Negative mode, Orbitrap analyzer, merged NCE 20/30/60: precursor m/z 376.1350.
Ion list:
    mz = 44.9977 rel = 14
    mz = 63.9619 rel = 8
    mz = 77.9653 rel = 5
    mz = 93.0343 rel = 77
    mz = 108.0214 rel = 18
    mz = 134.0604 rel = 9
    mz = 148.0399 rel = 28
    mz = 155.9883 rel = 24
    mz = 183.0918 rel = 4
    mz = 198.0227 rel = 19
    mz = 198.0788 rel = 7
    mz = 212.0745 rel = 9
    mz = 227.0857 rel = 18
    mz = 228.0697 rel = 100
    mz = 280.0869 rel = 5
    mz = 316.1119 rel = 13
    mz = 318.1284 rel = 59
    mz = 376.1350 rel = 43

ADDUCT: [M-H]-
CANDIDATE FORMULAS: C14H30F2NO2PS2 (-0.2 ppm), C18H21ClFN5O (+1.1 ppm), C18H23N3O4S (+3.6 ppm), C20H21F2NO4 (-4.2 ppm); 48 CHNOPSFCl formulas within 5 ppm
FORMULA: C18H23N3O4S
SMILES: c1cc(OCC(=O)NCc2ccncc2)ccc1S(=O)(=O)NC(C)CC
